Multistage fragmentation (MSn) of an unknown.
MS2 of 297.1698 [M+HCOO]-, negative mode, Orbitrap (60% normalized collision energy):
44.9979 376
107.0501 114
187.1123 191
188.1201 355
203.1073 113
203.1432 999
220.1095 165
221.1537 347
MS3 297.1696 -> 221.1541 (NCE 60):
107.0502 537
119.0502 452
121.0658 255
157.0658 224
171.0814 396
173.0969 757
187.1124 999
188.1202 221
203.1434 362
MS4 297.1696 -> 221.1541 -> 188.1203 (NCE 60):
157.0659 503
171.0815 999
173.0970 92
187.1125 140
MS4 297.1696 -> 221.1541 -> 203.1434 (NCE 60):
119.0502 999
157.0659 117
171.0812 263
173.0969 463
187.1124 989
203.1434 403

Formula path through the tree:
C16H25O5- -(C2H4O3)-> C14H21O2- -(CH5O)-> C13H16O-
C16H25O5- -(C2H4O3)-> C14H21O2- -(H2O)-> C14H19O-
- Formula: C15H24O3
- Natural-product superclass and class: Terpenoids / Sesquiterpenoids / Drimane sesquiterpenoids
- Identify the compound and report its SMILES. CC1=CC(=O)C2C(C)(C)CC(O)CC2(C)C1CO
- Known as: 2alpha,11-dihydroxy-6-oxodrim-7-ene
